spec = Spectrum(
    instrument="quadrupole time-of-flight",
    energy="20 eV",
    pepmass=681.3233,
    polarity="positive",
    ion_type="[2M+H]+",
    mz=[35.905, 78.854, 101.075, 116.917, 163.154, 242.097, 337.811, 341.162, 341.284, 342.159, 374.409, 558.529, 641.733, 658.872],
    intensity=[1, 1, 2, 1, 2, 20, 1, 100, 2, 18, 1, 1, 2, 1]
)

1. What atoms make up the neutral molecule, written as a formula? C15H24N4O3S
2. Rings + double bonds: 6
3. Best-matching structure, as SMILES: CC(C)(C)NC(=O)N1CCN(c2ccc(S(N)(=O)=O)cc2)CC1
4. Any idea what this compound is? N-tert-butyl-4-(4-sulfamoylphenyl)piperazine-1-carboxamide
